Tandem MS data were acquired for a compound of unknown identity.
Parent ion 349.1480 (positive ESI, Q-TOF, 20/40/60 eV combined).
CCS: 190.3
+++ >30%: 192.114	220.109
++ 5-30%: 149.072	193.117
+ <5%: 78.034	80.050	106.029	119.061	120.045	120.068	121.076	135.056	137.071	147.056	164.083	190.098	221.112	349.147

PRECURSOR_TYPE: [M+H]+. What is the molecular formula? C17H18F2N4O2. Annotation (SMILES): CCNC(=O)c1ccc(N(C)CC(=O)Nc2cc(F)cc(F)c2)nc1.
